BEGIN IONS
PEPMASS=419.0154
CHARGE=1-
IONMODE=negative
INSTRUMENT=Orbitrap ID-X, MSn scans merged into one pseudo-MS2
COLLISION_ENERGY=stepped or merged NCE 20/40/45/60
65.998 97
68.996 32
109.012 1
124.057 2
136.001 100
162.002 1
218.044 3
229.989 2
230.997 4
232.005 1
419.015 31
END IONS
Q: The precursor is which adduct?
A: [M-H]-
Q: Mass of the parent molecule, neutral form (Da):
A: 420.0225
Q: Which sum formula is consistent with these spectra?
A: C16H12F4N2O3S2
Q: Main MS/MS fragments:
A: 136.001 C4HF3NO-; 68.996 CF3-; 65.998 C3NO-
Q: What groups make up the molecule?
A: aniline nitrogen; sulfonamide; benzene ring; thiophene; trifluoromethyl; aryl fluoride
Q: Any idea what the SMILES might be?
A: Cc1cc(F)ccc1NS(=O)(=O)c1cc(-c2cc(C(F)(F)F)on2)sc1C
Q: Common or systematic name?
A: N-(4-fluoro-2-methylphenyl)-2-methyl-5-[5-(trifluoromethyl)-1,2-oxazol-3-yl]thiophene-3-sulfonamide
